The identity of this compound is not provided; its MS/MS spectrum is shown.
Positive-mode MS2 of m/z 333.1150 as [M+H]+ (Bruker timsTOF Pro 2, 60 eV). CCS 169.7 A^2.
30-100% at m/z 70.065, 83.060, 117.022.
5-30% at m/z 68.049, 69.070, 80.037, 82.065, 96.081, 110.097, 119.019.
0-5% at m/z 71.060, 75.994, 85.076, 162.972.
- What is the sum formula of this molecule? C13H21ClN4O2S
- Molecular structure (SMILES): Cn1ncc(Cl)c1S(=O)(=O)NC1CCN(C2CCCC2)C1
- Name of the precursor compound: 4-chloro-N-(1-cyclopentylpyrrolidin-3-yl)-1-methyl-1H-pyrazole-5-sulfonamide
